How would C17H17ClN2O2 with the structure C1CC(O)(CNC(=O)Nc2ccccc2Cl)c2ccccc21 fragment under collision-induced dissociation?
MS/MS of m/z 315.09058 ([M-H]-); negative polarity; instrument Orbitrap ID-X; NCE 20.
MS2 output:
dominant (30-100%): [41.99802; 188.07079]
intermediate (5-30%): [126.01088]
